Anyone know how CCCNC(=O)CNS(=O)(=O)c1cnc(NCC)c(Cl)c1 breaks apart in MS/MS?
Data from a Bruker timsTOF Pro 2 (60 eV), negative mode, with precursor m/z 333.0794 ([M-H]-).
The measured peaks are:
Dominant (>30%): 64.9692 103.0296 108.0122 124.9898 130.0161. Intermediate (5-30%): 63.9622 90.0209 91.0298 118.0398 122.0479 127.0063 139.0062 141.9928 146.0372 147.0434 166.9935.
